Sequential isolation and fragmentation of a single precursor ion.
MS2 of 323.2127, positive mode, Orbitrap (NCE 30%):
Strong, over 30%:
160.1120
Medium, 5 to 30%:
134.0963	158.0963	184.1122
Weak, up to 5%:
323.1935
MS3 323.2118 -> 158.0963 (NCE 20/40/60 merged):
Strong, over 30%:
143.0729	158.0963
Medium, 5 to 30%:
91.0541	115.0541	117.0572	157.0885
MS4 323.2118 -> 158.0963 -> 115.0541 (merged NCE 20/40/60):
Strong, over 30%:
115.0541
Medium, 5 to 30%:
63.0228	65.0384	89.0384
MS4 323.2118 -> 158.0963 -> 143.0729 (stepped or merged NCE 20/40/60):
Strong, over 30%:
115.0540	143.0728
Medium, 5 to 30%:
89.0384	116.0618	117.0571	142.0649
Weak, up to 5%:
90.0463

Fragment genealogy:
C21H27N2O+ -(C10H15NO)-> C11H12N+ -(C2H5N)-> C9H7+
C21H27N2O+ -(C10H15NO)-> C11H12N+ -(CH3)-> C10H9N+
Identify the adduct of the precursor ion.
[M+H]+
Provide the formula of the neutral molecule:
C21H26N2O
Deduced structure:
Cc1ccc(NCC(O)Cn2c(C)c(C)c3ccccc32)cc1C
